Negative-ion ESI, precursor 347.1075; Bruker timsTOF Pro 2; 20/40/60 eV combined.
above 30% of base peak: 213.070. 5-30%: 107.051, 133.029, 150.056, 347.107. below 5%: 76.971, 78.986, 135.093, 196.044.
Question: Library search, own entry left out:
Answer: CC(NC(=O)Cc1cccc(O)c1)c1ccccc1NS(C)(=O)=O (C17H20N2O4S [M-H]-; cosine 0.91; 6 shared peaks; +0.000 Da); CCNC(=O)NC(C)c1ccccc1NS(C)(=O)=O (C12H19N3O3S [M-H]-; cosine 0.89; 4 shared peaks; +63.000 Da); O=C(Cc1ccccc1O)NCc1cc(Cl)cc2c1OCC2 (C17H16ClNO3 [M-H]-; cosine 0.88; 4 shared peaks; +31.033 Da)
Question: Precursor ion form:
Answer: [M-H]-
Question: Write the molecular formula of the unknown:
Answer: C17H20N2O4S
Question: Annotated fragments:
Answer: 213.070 C9H13N2O2S-; 150.056 C8H8NO2-; 133.029 C8H5O2-; 107.051 C7H7O-
Question: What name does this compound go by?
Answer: 2-(2-hydroxyphenyl)-N-[1-(2-methanesulfonamidophenyl)ethyl]acetamide
Question: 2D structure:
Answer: CC(NC(=O)Cc1ccccc1O)c1ccccc1NS(C)(=O)=O
